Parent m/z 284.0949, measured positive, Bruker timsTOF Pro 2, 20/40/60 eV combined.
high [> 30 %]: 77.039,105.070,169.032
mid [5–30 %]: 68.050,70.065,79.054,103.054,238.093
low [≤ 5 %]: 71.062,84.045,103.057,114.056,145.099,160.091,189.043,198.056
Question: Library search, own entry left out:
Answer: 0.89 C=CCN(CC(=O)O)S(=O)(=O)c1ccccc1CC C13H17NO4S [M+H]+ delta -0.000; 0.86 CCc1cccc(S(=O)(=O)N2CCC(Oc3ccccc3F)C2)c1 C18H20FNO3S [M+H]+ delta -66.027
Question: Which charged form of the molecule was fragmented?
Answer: [M+H]+
Question: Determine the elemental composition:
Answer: C13H17NO4S
Question: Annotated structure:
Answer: C=CCN(CC(=O)O)S(=O)(=O)c1ccc(C)c(C)c1
